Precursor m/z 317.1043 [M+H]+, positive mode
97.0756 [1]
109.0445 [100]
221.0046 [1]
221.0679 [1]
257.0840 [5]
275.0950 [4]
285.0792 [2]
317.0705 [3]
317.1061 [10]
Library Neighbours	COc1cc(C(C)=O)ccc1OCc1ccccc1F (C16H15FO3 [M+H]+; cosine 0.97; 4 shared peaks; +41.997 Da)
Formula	C15H13FN4O3
Diagnostic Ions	109.0445 = fluorobenzyl
Smiles	c1nc2c(cnn2Cc2ccccc2F)c(=O)n1CC(=O)OC
Instrument	Orbitrap ID-X
Collision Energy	NCE 30%
